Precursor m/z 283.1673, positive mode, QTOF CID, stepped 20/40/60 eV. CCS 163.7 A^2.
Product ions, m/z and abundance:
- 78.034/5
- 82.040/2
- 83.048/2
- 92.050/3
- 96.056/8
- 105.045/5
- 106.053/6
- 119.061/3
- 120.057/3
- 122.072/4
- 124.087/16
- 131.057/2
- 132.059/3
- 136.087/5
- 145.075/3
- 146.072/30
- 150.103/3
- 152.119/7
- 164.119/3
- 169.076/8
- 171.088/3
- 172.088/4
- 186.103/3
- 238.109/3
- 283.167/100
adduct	[M+H]+
precursor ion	C15H19N6+
formula	C15H18N6
rdbe	10
groups	nitrile; pyridine; piperidine
smiles	CCn1cnnc1C1CCCN(c2cccnc2C#N)C1
name	3-[3-(4-ethyl-4H-1,2,4-triazol-3-yl)piperidin-1-yl]pyridine-2-carbonitrile
